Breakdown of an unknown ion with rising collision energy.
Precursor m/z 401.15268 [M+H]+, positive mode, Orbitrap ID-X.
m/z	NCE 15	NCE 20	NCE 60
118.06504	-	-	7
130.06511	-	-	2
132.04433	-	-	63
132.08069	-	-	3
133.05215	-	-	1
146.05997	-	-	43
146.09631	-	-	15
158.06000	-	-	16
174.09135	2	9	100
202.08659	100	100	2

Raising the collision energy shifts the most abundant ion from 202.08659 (C12H12NO2+) to 174.09135 (C11H12NO+).
Q: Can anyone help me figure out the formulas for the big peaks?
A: 202.08659 C12H12NO2+; 174.09135 C11H12NO+; 158.06000 C10H8NO+; 146.09631 C10H12N+; 146.05997 C9H8NO+; 132.04433 C8H6NO+
Q: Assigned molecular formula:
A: C21H24N2O4S
Q: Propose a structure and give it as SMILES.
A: CC(C)c1cccc(S(=O)(=O)NC(=O)CCC2Cc3ccccc3NC2=O)c1
